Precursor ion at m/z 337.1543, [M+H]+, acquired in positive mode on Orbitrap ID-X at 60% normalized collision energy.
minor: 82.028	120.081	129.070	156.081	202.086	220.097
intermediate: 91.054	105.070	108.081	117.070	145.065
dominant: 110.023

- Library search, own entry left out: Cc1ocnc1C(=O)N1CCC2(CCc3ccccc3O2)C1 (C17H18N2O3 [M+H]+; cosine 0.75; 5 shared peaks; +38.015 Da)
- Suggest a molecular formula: C20H20N2O3
- Substructure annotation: amide; imide; benzene ring
- Report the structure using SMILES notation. Cc1cccc(NC(=O)CN2C(=O)C3C4C=CC(C5CC45)C3C2=O)c1
